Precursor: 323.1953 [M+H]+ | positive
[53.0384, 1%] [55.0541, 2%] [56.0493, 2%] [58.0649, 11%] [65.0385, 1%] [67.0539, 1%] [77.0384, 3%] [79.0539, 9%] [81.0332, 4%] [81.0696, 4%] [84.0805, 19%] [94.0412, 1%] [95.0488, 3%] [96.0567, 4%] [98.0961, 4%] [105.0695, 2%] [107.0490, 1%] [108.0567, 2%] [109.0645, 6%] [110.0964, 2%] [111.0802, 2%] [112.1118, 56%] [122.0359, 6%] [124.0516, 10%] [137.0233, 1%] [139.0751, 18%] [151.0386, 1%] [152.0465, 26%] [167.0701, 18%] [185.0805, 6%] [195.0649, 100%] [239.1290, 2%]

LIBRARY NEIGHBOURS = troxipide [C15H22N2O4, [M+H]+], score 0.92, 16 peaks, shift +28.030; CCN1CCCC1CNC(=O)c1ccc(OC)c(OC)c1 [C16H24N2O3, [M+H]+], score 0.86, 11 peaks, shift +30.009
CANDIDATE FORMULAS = C12H27ClN6O2 (-1.2 ppm), C17H26N2O4 (-3.8 ppm), C13H22N8O2 (+4.5 ppm); 10 CHNOPSFCl formulas within 5 ppm
FORMULA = C17H26N2O4
FRAGMENTS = 195.0649 C10H11O4+; 167.0701 C9H11O3+; 152.0465 C8H8O3+; 139.0751 C8H11O2+; 124.0516 C7H8O2+; 112.1118 C7H14N+; 84.0805 C5H10N+; 58.0649 C3H8N+
SMILES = CCN1CCCC1CNC(=O)c1cc(OC)c(OC)c(OC)c1
INSTRUMENT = Orbitrap ID-X
COLLISION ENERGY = 60% (normalized)
